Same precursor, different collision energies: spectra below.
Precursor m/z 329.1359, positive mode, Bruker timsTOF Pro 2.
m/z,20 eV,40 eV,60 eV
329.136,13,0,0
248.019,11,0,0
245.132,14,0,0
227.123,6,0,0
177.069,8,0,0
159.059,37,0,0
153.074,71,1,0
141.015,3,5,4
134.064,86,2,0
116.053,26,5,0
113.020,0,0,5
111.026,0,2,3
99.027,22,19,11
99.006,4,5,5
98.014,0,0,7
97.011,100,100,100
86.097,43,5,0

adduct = [M+H]+
fragments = 245.132 C11H21N2O2S+; 159.059 C6H11N2OS+; 153.074 C9H13S+; 134.064 C5H12NOS+; 116.053 C5H10NS+; 99.027 C5H7S+; 97.011 C5H5S+; 86.097 C5H12N+
formula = C15H24N2O2S2
smiles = CC(C)CC(NC(=O)NCC1(O)CCSC1)c1cccs1
name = 3-[(3-hydroxythiolan-3-yl)methyl]-1-[3-methyl-1-(thiophen-2-yl)butyl]urea
